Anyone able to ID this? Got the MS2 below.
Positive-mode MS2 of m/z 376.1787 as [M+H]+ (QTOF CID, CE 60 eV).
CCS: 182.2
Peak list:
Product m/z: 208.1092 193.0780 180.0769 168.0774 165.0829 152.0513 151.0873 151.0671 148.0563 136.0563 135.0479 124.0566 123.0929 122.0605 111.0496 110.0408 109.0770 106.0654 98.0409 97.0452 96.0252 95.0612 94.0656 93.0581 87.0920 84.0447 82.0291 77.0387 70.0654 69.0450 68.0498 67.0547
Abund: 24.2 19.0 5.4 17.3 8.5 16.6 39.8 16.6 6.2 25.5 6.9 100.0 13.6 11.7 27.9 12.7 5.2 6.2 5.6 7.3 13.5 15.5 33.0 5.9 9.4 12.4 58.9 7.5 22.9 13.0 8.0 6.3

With [M+H]+ as the ion type, we get M = 376.1787 - 1.0073 = 375.1714.
Formula: C18H22FN5O3, +2.0 ppm, RDBE 10 (one of 70 candidates at 10 ppm).
Which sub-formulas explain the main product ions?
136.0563 C8H7FN+, loss of C10H16N4O3
124.0566 C7H7FN+, loss of C11H16N4O3
94.0656 C6H8N+, loss of C12H15FN4O3
82.0291 C4H4NO+, loss of C14H19FN4O2
70.0654 C4H8N+, loss of C14H15FN4O3; pyrrolinium (proline/pyrrolidine immonium)
Parts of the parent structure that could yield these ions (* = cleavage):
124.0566 *CCc1cncc(F)c1
94.0656 *Cc1cncc(*)c1
70.0654 *C1CCN(*)C1
Everything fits Cn1c(N2CCC(NC(=O)CCc3cncc(F)c3)C2)cc(=O)n(C)c1=O, a C18H22FN5O3 molecule.
